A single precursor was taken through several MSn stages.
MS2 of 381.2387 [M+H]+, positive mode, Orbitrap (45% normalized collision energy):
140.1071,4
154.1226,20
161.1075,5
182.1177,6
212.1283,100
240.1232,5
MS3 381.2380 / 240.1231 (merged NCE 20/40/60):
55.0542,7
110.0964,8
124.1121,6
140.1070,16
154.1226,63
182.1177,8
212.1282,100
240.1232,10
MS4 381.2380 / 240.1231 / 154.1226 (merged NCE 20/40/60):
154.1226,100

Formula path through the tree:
C20H33N2O5+, minus C8H15NO gives C12H18NO4+, minus C3H2O3 gives C9H16NO+
formula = C20H32N2O5
smiles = CC1(C)CN(C(=O)COCC(=O)N2CC(C)(C)C3COCC32)C2COCC21
